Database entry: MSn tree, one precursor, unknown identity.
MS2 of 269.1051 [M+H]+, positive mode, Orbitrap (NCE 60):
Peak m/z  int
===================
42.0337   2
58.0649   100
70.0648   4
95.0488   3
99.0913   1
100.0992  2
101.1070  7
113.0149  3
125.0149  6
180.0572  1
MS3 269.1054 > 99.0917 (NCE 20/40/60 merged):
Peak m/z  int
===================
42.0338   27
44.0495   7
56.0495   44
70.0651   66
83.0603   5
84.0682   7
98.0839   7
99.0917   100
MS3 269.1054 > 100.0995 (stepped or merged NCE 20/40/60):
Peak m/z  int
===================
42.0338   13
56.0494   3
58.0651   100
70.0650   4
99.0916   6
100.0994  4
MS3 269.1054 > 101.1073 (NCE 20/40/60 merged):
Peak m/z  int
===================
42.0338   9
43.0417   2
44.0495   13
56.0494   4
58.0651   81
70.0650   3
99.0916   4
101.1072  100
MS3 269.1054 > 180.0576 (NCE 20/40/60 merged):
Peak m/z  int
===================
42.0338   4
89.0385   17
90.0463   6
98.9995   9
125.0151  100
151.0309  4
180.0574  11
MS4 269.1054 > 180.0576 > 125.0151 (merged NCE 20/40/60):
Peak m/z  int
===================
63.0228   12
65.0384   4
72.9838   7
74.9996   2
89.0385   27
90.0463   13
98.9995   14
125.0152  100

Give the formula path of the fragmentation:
C13H18ClN2O2+ -(C8H7ClO2)-> C5H11N2+
C13H18ClN2O2+ -(C8H6ClO2)-> C5H12N2+
C13H18ClN2O2+ -(C8H5ClO2)-> C5H13N2+
C13H18ClN2O2+ -(C3H7NO2)-> C10H11ClN+ -(C3H5N)-> C7H6Cl+
formula	C13H17ClN2O2
smiles	CN1CCN(C(C(=O)O)c2cccc(Cl)c2)CC1
